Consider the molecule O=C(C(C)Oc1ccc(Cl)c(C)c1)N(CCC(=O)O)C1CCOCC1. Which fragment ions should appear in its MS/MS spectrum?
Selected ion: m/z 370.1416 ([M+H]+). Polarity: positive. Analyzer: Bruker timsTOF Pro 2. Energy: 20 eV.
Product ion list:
#1 85.0655   10 "C5H9O+"
#2 169.0418   22 "C9H10ClO+"
#3 174.1129   12 "C8H16NO3+"
#4 226.0639   12 "C11H13ClNO2+"
#5 268.0738   100 "C13H15ClNO3+"
#6 286.0844   59 "C13H17ClNO4+"
#7 352.1312   12 "C18H23ClNO4+"
#8 370.1423   16 "C18H25ClNO5+"
CCS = 186.7
